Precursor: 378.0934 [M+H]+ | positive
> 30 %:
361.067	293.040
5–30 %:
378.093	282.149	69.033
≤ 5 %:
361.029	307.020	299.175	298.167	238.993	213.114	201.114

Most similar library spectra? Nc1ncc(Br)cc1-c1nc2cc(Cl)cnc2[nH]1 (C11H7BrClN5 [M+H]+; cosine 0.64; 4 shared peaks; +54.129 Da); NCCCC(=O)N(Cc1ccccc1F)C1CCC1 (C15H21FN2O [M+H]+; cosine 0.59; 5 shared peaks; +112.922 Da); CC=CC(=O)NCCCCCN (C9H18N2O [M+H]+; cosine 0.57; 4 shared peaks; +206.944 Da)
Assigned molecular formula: C16H20BrN5O
Annotated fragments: 361.067 C16H18BrN4O+, 293.040 C12H14BrN4+, 282.149 C16H18N4O+, 213.114 C12H13N4+, 69.033 C4H5O+
Structure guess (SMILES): NC1CCCN(c2c(Br)cnc3[nH]cc(NC(=O)C4CC4)c23)C1
Which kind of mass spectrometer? Orbitrap ID-X
Which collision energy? NCE 20
